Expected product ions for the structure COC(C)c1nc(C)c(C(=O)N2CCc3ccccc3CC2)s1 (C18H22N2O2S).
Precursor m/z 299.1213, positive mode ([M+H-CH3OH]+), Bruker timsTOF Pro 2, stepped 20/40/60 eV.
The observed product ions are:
[73.0106,12]  [91.0546,21](C7H7+)  [115.0545,7](C9H7+)  [116.0624,5](C9H8+)  [117.0702,5](C9H9+)  [126.0376,100](C6H8NS+)  [127.0526,4](C10H7+)  [128.0620,6](C10H8+)  [129.0701,13](C10H9+)  [131.0857,10](C10H11+)  [144.0814,5](C10H10N+)  [145.0879,5](C10H11N+)  [146.0962,36](C10H12N+)  [152.0165,6](C7H6NOS+)  [172.0755,12](C11H10NO+)  [299.1212,58](C17H19N2OS+)
